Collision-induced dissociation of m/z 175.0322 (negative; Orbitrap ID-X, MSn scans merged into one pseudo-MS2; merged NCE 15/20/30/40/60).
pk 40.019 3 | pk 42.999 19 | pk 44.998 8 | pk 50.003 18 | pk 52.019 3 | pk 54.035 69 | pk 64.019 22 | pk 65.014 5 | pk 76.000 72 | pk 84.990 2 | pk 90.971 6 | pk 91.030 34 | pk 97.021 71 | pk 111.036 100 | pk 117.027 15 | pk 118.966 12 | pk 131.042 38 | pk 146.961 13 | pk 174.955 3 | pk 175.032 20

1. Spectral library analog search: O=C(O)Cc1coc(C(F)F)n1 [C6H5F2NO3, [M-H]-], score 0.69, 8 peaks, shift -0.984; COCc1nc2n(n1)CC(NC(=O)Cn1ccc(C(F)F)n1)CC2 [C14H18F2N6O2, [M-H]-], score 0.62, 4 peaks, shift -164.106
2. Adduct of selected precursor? [M-H]-
3. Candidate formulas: C11H9Cl (+1.1 ppm), C6H6F2N2O2 (-1.5 ppm), C7H10FO2P (-4.4 ppm)
4. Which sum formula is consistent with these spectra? C6H6F2N2O2
5. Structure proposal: O=C(O)Cn1ccc(C(F)F)n1
